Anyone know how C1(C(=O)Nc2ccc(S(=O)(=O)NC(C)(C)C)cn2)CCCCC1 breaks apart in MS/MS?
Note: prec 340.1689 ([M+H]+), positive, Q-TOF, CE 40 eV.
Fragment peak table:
Masse 174.034, Int. 100
Masse 83.085, Int. 27 C6H11+
Masse 176.030, Int. 6
Masse 230.095, Int. 4 C9H16N3O2S+
Masse 284.107, Int. 4 C12H18N3O3S+
Masse 266.096, Int. 3 C12H16N3O2S+
